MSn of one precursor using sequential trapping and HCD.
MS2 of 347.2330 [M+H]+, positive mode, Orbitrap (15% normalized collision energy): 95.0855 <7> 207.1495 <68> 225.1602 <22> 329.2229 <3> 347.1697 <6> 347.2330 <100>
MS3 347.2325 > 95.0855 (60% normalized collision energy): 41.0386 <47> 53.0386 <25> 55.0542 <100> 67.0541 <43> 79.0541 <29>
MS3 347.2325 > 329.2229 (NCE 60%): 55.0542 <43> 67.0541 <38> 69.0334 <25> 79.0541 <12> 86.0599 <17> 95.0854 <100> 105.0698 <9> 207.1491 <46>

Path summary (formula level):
C20H31N2O3+ -(C13H20N2O3)-> C7H11+
C20H31N2O3+ -(H2O)-> C20H29N2O2+
FORMULA: C20H30N2O3
SMILES: C1OCC(NC(=O)C2CCC=CCC2)C1NC(=O)C1CCC=CCC1
